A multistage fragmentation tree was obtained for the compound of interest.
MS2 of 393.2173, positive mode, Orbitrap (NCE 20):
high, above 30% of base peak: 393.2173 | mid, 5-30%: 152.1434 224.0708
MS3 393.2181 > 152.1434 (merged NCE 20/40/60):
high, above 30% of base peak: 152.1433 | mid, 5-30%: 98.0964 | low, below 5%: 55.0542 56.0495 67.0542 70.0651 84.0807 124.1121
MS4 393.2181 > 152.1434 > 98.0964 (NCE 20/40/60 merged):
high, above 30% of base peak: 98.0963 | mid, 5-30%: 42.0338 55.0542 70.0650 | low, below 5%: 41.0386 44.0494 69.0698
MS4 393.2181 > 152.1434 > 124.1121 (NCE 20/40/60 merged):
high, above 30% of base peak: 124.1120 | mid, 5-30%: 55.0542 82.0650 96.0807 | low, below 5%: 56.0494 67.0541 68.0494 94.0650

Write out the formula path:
C24H29N2O3+ -(C14H11NO3)-> C10H18N+ -(C4H6)-> C6H12N+
C24H29N2O3+ -(C14H11NO3)-> C10H18N+ -(C2H4)-> C8H14N+
What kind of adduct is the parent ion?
[M+H]+
Which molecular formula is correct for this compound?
C24H28N2O3
Molecular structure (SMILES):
O=C(Nc1ccc(C(=O)OCC2CCCN3CCCCC23)cc1)c1ccccc1
